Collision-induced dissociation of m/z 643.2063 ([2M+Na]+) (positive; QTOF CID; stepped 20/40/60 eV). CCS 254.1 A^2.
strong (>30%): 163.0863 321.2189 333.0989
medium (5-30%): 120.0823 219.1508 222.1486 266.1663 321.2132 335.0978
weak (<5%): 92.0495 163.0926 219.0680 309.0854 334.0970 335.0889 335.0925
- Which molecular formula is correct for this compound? C15H19ClN2O3
- Connectivity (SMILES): C(CCC(=O)N1CCN(c2ccccc2Cl)CC1)C(=O)O
